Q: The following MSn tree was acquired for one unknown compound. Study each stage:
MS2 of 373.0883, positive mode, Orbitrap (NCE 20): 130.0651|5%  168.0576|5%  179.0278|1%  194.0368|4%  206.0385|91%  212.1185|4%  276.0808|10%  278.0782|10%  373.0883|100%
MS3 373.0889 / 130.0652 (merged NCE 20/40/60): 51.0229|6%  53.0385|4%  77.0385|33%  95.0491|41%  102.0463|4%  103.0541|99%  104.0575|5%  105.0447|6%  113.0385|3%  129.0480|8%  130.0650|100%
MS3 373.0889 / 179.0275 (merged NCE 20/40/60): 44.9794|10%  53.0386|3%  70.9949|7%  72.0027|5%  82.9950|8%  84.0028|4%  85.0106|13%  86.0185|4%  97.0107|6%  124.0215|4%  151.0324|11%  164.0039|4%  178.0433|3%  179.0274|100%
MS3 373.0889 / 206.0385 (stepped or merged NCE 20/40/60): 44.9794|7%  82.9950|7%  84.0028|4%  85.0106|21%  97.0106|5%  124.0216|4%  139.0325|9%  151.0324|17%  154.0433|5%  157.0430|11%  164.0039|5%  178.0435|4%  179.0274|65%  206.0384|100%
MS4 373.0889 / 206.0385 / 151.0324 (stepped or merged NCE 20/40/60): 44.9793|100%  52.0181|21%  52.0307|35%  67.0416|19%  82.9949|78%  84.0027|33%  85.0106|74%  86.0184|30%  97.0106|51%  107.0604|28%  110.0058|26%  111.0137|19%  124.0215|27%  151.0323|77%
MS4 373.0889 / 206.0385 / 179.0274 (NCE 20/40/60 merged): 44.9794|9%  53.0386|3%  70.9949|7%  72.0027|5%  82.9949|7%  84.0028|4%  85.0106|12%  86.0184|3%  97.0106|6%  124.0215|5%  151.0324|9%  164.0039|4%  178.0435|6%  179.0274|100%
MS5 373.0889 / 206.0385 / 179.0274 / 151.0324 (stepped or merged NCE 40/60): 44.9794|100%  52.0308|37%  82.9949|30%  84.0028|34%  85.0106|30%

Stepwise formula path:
C18H18ClN4OS+, minus C9H10ClN3OS gives C9H8N+
C18H18ClN4OS+, minus C9H10ClN gives C9H8N3OS+, minus C2HNO gives C7H7N2S+
C18H18ClN4OS+, minus C9H10ClN gives C9H8N3OS+, minus CHN gives C8H7N2OS+, minus CO gives C7H7N2S+
adduct: [M+H]+
formula: C18H17ClN4OS
smiles: CCc1csc(-n2cc(C(=O)N3CCc4c(Cl)cccc4C3)cn2)n1
